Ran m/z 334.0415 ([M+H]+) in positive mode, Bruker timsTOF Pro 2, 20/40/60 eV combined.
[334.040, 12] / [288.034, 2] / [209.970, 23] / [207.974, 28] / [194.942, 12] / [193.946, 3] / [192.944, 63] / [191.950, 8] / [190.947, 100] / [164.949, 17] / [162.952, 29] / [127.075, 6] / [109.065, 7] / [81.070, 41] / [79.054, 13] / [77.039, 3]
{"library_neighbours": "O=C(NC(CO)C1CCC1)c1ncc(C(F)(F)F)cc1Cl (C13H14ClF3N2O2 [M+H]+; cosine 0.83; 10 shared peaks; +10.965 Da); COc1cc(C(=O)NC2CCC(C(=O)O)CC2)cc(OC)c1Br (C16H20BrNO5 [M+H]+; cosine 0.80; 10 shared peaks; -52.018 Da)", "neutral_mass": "333.0335", "formula": "C14H14Cl2FNO3", "fragments": "190.947 C7H2Cl2FO+; 162.952 C6H2Cl2F+; 81.070 C6H9+", "smiles": "Clc1cc(Cl)c(F)cc1C(=O)NC1CCC(C(=O)O)CC1"}
